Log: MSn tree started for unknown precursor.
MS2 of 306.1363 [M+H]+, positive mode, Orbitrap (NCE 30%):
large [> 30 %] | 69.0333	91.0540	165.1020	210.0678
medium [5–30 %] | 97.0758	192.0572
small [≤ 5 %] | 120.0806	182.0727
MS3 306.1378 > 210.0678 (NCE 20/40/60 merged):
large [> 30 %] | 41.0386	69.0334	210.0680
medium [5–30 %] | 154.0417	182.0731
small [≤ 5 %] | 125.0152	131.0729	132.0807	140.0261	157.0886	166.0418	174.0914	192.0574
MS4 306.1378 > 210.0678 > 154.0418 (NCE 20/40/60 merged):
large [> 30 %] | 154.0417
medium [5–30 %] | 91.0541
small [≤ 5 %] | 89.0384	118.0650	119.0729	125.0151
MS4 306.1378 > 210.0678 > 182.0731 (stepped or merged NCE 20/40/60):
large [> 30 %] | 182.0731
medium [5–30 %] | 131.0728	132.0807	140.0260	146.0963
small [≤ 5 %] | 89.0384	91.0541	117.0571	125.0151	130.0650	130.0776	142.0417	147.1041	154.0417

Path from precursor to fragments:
C16H21ClN3O+ -(C5H8N2)-> C11H13ClNO+ -(C3H4O)-> C8H9ClN+
C16H21ClN3O+ -(C5H8N2)-> C11H13ClNO+ -(CO)-> C10H13ClN+
Q: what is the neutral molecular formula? C16H20ClN3O. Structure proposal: Cc1cc(C)n(CC(C)C(=O)Nc2cc(Cl)ccc2C)n1. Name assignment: N-(5-chloro-2-methylphenyl)-3-(3,5-dimethyl-1H-pyrazol-1-yl)-2-methylpropanamide.
